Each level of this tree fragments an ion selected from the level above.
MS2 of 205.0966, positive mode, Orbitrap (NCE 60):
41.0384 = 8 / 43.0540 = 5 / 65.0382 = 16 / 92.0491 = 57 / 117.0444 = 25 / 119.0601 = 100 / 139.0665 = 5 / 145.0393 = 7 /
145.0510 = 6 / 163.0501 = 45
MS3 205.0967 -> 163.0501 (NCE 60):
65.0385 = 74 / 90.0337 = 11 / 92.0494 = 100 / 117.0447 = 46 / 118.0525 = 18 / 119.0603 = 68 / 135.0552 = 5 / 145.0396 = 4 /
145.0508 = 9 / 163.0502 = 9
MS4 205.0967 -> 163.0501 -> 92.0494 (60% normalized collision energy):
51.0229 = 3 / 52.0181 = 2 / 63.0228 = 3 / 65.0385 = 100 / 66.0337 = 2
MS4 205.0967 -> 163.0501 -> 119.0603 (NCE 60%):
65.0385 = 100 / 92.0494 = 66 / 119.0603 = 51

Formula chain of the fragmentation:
C11H13N2O2+ -(C3H6)-> C8H7N2O2+ -(CO2)-> C7H7N2+
Adduct	[M+H]+
Formula	C11H12N2O2
Smiles	CC(C)n1cnc2cc(C(=O)O)ccc21
